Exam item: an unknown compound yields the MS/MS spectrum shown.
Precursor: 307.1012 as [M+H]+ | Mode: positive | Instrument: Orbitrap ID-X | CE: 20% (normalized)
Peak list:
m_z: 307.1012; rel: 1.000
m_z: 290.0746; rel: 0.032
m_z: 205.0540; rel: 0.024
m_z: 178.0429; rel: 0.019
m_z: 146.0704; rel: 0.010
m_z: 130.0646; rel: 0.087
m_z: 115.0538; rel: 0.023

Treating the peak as [M+H]+ leaves a neutral of 307.1012 - 1.0073 = 306.0939 Da.
With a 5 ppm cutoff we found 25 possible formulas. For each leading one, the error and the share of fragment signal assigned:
C17H14N4S 0.0 ppm, 100%
C11H13F3N4O3 -0.2 ppm, 100%
C14H12F2N4O2 +3.6 ppm, 100%
C14H15FN4OS -3.7 ppm, 100%
Tied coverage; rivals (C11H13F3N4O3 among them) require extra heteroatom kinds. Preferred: C17H14N4S, 0.0 ppm, RDBE 13.
Fragment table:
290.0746 C17H12N3S+, loss of ammonia (H3N)
130.0646 C9H8N+, loss of C8H7N3S
Bond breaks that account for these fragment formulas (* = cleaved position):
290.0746 *CC=C(Sc1nnc(-c2ccccc2)n1*)c1ccccc1
130.0646 *NCC=C(*)c1ccccc1
Final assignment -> 3,8-diphenyl-5,6-dihydro[1,2,4]triazolo[3,4-b][1,3,4]thiadiazepine, C17H14N4S, C1=C(c2ccccc2)Sc2nnc(-c3ccccc3)n2NC1
